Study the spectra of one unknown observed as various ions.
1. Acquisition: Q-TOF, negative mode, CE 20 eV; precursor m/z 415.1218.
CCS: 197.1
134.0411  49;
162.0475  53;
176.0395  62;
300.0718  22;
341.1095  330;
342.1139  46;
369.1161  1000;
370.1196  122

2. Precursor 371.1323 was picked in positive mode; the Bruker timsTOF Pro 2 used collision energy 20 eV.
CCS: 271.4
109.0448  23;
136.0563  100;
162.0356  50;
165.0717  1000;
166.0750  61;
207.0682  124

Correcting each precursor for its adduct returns 370.1236 from 415.1218 as [M+HCOO]-, 370.1250 from 371.1323 as [M+H]+.
1. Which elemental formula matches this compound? C19H16F2N4O2
2. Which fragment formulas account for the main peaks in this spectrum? from the [M+HCOO]- precursor, 369.1161 C19H15F2N4O2-; 162.0475 C8H5FN3-; 134.0411 C8H5FN-
3. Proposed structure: O=C(NC1CCCOc2cc(F)ccc21)c1cn(-c2ccc(F)cc2)nn1
